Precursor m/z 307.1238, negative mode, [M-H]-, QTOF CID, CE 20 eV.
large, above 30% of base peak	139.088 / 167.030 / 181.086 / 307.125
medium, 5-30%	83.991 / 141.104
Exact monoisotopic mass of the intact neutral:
308.1307
Loss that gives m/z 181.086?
C6H8NS
Identify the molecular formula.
C14H20N4O2S
Determine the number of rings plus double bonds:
7
What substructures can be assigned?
urea; thiazole
What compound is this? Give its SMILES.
c1c(NC(=O)NC(CC)c2nccs2)noc1C(C)(C)C
